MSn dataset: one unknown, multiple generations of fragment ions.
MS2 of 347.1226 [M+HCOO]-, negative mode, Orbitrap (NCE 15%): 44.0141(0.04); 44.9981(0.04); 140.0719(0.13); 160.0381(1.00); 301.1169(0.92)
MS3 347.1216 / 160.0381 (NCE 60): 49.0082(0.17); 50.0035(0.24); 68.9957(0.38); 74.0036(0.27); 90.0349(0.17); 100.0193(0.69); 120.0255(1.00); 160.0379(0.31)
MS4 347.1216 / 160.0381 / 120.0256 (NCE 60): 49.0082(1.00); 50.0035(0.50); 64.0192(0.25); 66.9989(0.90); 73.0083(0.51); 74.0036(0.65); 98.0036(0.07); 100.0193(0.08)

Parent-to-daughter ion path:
C15H18F3N2O4-, minus C8H13NO4 gives C7H5F3N-, minus F2H2 gives C7H3FN-
{"formula": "C14H17F3N2O2", "smiles": "O=C(NCCC(O)C1CC1)Nc1cccc(C(F)(F)F)c1"}
